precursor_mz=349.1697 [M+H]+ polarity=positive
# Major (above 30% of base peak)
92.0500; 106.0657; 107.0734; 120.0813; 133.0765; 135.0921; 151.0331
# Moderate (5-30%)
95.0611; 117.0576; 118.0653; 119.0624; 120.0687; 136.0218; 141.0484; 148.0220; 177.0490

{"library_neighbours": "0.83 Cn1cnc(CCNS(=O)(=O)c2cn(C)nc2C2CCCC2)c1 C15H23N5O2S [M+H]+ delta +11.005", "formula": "C17H24N4O2S", "name": "3-cyclopentyl-1-methyl-N-[2-(3-methylpyridin-2-yl)ethyl]-1H-pyrazole-4-sulfonamide", "smiles": "Cc1cccnc1CCNS(=O)(=O)c1cn(C)nc1C1CCCC1", "instrument": "Bruker timsTOF Pro 2", "collision_energy": "60 eV", "ccs": "185.5"}
